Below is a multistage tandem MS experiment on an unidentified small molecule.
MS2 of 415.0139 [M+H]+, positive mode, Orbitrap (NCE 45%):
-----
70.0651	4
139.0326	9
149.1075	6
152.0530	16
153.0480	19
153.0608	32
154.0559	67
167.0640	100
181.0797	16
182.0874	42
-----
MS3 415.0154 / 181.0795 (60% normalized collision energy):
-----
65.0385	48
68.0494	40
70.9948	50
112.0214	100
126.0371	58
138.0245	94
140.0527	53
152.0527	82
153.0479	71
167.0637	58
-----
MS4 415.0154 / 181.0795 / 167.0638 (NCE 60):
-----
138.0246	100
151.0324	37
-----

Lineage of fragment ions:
C16H20BrN2O2S2+, minus C7H7BrO2S gives C9H13N2S+, minus CH2 gives C8H11N2S+
FORMULA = C16H19BrN2O2S2
SMILES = Cc1ccc(Br)c(S(=O)(=O)N(C)C2CCCc3nc(C)sc32)c1
NAME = 2-bromo-N,5-dimethyl-N-(2-methyl-4,5,6,7-tetrahydro-1,3-benzothiazol-7-yl)benzene-1-sulfonamide
